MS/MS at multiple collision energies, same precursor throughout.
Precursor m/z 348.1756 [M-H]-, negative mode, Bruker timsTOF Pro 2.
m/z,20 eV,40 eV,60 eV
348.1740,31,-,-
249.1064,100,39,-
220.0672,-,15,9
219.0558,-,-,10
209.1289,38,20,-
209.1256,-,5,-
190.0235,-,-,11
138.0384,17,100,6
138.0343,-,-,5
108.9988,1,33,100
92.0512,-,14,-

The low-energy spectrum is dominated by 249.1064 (C13H17N2OS-), the high-energy spectrum by 108.9988 (C5H3NS-).
1. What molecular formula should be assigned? C18H27N3O2S
2. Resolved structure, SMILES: CCSc1cc(C(=O)N2CCCCC2C(=O)NC(C)(C)C)ccn1
